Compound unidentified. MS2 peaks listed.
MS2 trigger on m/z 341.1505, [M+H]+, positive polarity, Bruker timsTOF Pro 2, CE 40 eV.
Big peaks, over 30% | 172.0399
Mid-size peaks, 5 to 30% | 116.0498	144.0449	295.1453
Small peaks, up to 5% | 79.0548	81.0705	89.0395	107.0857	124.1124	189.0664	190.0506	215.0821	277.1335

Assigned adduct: [M+H]+. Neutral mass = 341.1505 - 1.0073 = 340.1432 Da.
63 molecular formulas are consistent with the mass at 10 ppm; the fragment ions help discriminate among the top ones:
C12H20N8O2S +0.7 ppm, 95%
C9H21FN8O3S -2.7 ppm, 72%
C19H20N2O4 +2.7 ppm, 97%
C9H18F2N8O4 +3.9 ppm, 76%
C13H21N6O3P +5.7 ppm, 95%
Equal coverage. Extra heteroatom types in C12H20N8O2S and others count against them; C19H20N2O4 stands (+2.7 ppm, RDBE 11).
The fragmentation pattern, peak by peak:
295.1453 C18H19N2O2+, loss of formic acid (or H2O + CO) (CH2O2)
215.0821 C12H11N2O2+, loss of C7H10O2
172.0399 C10H6NO2+, loss of C9H15NO2
144.0449 C9H6NO+, loss of C10H15NO3
124.1124 C8H14N+, loss of C11H7NO4
116.0498 C8H6N+, loss of C11H15NO4
79.0548 C6H7+, loss of C13H14N2O4
Give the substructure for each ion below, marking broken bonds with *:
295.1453 *C1CC2CCCCC2N1C(=O)c1coc(-c2ccccc2)n1
215.0821 *c1nc(C(=O)N2C(*)CC3CCCCC32)co1
172.0399 *C(=O)c1coc(-c2ccccc2)n1
144.0449 *c1coc(-c2ccccc2)n1
Spectrum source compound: O=C(O)C1CC2CCCCC2N1C(=O)c1coc(-c2ccccc2)n1, C19H20N2O4.
